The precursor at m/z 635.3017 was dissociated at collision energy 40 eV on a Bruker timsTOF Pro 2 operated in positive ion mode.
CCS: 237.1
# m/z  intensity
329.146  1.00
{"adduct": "[2M+Na]+", "formula": "C14H21F3N2O2"}
